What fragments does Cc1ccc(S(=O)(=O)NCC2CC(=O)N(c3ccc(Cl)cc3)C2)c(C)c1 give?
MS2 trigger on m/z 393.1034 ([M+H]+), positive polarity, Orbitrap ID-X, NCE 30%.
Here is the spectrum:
m=79.054 i=3, m=84.044 i=14, m=105.070 i=59,
m=121.065 i=3, m=123.080 i=86, m=133.076 i=79,
m=140.026 i=7, m=141.034 i=41, m=169.032 i=100,
m=194.037 i=2, m=207.044 i=2, m=224.071 i=40,
m=393.103 i=21
